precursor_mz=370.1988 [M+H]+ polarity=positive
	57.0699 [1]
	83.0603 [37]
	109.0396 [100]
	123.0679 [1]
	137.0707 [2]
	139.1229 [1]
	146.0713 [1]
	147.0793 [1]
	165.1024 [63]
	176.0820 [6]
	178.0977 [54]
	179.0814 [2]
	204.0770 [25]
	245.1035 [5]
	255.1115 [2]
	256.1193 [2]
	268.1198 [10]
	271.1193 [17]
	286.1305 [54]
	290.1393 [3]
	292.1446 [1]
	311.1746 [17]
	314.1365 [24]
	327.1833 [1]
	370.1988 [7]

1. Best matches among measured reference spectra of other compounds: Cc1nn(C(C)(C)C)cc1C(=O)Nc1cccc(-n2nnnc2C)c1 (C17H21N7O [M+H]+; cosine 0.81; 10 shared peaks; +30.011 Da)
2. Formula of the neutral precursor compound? C18H23N7O2
3. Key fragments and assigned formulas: 314.1365 C14H16N7O2+; 178.0977 C9H12N3O+; 165.1024 C9H13N2O+; 109.0396 C5H5N2O+; 83.0603 C4H7N2+
4. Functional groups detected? amide; methoxy; benzene ring; pyrazole
5. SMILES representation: COc1ccc(NC(=O)c2cnn(C(C)(C)C)c2C)cc1-n1nnnc1C
6. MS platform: Orbitrap ID-X
7. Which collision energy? NCE 20%
